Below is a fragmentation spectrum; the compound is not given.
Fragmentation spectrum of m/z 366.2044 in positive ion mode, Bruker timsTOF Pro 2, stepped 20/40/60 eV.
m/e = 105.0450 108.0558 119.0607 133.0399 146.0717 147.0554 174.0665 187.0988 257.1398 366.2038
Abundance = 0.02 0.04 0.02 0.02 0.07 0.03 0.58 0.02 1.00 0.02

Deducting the [M+H]+ adduct from the precursor gives 366.2044 - 1.0073 = 365.1971 Da.
A 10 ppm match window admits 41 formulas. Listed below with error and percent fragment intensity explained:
C16H24FN7O2 -1.2 ppm, 100%
C19H23N7O +2.0 ppm, 100%
C17H28N5O2P -2.6 ppm, 100%
C18H27N3O5 +5.6 ppm, 100%
C16H27N7OS -7.3 ppm, 100%
C19H23N7O and C18H27N3O5 tie on the fragments. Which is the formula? C19H23N7O (+2.0 ppm, RDBE 12).
Given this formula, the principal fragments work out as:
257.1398 C14H17N4O+, loss of C5H7N3
174.0665 C9H8N3O+, loss of C10H16N4
146.0717 C8H8N3+, loss of C11H16N4O
108.0558 C5H6N3+, loss of C14H18N4O
Product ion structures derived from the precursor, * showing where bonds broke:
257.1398 *CC1CCCN1C(=O)c1cnc2cc(C)nn2c1C
174.0665 *C(=O)c1cnc2cc(C)nn2c1C
146.0717 *c1cnc2cc(C)nn2c1C
108.0558 *n1cc(C2CC2)nn1
The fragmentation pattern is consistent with Cc1cc2ncc(C(=O)N3CCCC3Cn3cc(C4CC4)nn3)c(C)n2n1, formula C19H23N7O.
